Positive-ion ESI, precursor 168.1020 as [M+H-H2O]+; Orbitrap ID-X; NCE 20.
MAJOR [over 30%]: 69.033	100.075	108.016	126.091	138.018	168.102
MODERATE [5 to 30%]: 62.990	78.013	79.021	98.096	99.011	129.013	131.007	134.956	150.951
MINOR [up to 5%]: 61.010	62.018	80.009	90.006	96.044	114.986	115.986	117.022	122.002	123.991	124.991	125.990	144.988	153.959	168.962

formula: C9H15NO3
precursor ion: C9H14NO2+
smiles: CC(CC(=O)O)N1CCCCC1=O
